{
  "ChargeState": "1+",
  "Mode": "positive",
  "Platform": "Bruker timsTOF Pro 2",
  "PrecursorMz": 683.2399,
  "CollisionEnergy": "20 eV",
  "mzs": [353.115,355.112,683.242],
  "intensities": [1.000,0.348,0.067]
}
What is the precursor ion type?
[2M+Na]+
What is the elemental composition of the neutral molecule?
C17H19ClN4O
PRECURSOR_FORMULA:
C34H38Cl2N8NaO2+
